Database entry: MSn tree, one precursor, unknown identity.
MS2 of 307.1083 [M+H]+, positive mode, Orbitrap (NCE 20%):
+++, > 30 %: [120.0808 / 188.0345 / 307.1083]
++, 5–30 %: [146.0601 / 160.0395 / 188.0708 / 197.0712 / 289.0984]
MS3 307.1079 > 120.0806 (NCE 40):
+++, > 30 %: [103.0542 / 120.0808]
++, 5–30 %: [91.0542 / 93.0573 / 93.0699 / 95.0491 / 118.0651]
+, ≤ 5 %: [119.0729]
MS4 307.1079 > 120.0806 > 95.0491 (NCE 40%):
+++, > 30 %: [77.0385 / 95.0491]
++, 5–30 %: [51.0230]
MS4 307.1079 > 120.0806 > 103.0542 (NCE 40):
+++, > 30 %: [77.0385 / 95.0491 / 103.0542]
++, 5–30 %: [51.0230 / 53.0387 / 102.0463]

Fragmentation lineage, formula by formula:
C18H15N2O3+ -(C10H5NO3)-> C8H10N+ -(H3N)-> C8H7+
1. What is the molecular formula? C18H14N2O3
2. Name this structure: Tyrphostin AG 528
3. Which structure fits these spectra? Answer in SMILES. N#CC(=Cc1ccc(O)c(O)c1)C(=O)N1CCc2ccccc21
